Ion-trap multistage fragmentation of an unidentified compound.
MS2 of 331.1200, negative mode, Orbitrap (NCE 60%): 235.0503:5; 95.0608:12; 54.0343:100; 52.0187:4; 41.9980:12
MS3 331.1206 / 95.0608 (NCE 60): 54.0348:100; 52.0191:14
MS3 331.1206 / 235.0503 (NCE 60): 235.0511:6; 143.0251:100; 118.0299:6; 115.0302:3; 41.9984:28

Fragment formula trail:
C19H15N4O2-, minus C14H8N2O2 gives C5H7N2-
C19H15N4O2-, minus C5H8N2 gives C14H7N2O2-
adduct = [M-H]-
formula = C19H16N4O2
smiles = Cc1cc(C(=O)Nc2cccc(-c3nc4ccccc4o3)c2)n(C)n1
